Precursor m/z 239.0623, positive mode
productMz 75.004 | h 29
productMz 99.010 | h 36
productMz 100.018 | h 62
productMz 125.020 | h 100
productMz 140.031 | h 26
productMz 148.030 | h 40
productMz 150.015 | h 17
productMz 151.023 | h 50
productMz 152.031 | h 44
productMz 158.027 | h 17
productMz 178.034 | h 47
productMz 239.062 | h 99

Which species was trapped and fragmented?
[M+H]+
What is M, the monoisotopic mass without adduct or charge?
238.0554
Predicted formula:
C11H8F2N2O2
IHD?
8
Substructures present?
carboxylic acid; benzene ring; pyrazole; aryl fluoride
Structure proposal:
Cc1cc(C(=O)O)nn1-c1c(F)cccc1F
Instrument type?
Orbitrap ID-X, MSn scans merged into one pseudo-MS2
Collision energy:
stepped or merged NCE 20/40/60
